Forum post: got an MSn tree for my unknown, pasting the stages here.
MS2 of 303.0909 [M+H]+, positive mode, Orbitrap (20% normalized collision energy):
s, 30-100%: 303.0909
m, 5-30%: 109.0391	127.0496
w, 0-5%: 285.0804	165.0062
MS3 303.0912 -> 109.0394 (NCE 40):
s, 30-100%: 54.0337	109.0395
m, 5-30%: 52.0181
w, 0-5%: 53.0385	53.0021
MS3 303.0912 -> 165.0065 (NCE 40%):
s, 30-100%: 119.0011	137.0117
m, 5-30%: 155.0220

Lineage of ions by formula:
C14H15N4O2S+ -(C9H10N2OS)-> C5H5N2O+
{"formula": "C14H14N4O2S", "smiles": "COc1ccc(C)c2sc(NC(=O)c3ccn(C)n3)nc12"}
